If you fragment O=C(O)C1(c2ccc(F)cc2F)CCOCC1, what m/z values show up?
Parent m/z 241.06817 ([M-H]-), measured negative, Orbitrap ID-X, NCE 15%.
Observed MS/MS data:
[83.02970(30) / 85.02888(28) = C4H5O2- / 109.00889(497) / 125.04009(59) / 127.01938(61) / 129.01506(42) / 137.04001(95) / 151.05565(509) / 153.03488(84) / 153.07132(60) / 159.04428(122) = C10H7O2- / 161.05992(44) = C10H9O2- / 163.05563(201) = C10H8FO- / 179.05045(342) = C10H8FO2- / 181.02972(66) / 197.07727(795) = C11H11F2O- / 221.06094(999) = C12H10FO3- / 241.06706(163) = C12H11F2O3-]
